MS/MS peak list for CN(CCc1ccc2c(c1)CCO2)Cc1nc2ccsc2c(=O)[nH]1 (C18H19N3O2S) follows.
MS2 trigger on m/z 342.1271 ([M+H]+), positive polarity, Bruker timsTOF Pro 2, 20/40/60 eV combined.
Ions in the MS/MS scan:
# STRONG (> 30 %)
147.081 [C10H11O+] 342.128 [C18H20N3O2S+]
# MEDIUM (5–30 %)
91.055 [C7H7+] 107.050 [C7H7O+] 119.086 [C9H11+] 128.063 [C10H8+] 132.058 190.123 [C12H16NO+]
# WEAK (≤ 5 %)
117.070 [C9H9+] 127.055 [C10H7+]
Collision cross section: 172.7
